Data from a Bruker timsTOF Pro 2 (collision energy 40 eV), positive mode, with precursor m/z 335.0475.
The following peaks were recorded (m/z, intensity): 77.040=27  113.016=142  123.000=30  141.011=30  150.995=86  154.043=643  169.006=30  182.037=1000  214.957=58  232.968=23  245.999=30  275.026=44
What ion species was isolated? [M+H]+. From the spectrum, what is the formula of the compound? C12H15ClN2O5S. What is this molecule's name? 3-[3-chloro-2-methyl-5-(methylcarbamoyl)benzenesulfonamido]propanoic acid. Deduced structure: CNC(=O)c1cc(Cl)c(C)c(S(=O)(=O)NCCC(=O)O)c1.
